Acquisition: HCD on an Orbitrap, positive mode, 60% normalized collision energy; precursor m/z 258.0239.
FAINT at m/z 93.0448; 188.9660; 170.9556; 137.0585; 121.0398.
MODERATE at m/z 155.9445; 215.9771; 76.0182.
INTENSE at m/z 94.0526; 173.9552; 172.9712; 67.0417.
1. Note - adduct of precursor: [M+H]+
2. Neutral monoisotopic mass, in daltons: 257.0164
3. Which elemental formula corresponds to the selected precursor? C9H13BrN3O+
4. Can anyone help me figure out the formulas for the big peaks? 215.9771 C6H7BrN3O+, 172.9712 C5H6BrN2+, 155.9445 C5H3BrN+, 94.0526 C5H6N2+, 67.0417 C4H5N+
5. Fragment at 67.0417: C4H5N+
6. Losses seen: C3H6 (propene) to 215.9771
7. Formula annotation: C9H12BrN3O
8. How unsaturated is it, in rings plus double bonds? 5
9. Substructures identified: amide, aniline nitrogen, pyridine, aryl bromide
10. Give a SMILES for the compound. CC(C)NC(=O)c1cc(N)ncc1Br
